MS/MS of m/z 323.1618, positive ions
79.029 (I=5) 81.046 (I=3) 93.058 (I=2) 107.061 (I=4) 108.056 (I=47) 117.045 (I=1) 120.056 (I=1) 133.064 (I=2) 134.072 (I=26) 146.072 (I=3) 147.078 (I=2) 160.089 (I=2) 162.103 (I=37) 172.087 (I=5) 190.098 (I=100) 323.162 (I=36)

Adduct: [M+H]+
Neutral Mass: 322.1542
Formula: C17H18N6O
Fragments: 190.098 C10H12N3O+, 172.087 C10H10N3+, 162.103 C9H12N3+, 134.072 C7H8N3+, 108.056 C5H6N3+, 107.061 C6H7N2+, 81.046 C4H5N2+, 79.029 C4H3N2+
Name: N-(2H-indazol-6-yl)-1-(pyrazin-2-yl)piperidine-4-carboxamide
Smiles: O=C(Nc1ccc2c[nH]nc2c1)C1CCN(c2cnccn2)CC1
Instrument: Bruker timsTOF Pro 2
Collision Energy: stepped 20/40/60 eV
Ccs: 180.6
